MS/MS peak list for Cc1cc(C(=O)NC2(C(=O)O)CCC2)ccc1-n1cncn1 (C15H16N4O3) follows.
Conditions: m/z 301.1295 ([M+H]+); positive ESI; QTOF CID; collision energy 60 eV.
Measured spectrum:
134.0614 100
138.1125 8
184.1031 5
217.1173 8
CCS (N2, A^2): 208.4
